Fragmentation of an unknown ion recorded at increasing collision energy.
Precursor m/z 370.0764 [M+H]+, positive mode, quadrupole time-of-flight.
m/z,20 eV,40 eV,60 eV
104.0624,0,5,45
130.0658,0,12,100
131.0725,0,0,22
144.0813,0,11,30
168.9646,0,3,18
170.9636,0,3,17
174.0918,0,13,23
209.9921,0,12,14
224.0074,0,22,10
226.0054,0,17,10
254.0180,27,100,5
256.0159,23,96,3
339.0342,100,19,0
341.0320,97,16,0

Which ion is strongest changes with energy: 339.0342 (C14H16BrN2O3+) at the low end, 130.0658 (C9H8N+) at the high end.
Which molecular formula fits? C15H20BrN3O3. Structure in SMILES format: CNC(=O)NC(=O)CCN1CCOC(c2cccc(Br)c2)C1.
